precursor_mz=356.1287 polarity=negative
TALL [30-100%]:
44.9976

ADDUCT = [M+HCOO]-
CANDIDATE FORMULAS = C14H21N3O3S (+0.4 ppm), C14H18F5NO (-1.2 ppm), C22H17NO (-1.7 ppm), C9H16F3N7O2 (-4.1 ppm); 17 CHNOPSFCl formulas within 5 ppm
FORMULA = C14H21N3O3S
SMILES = N(Cc1cccs1)C(=O)NCC1CCN(C(=O)OC)CC1
INSTRUMENT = Orbitrap ID-X
COLLISION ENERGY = NCE 20%
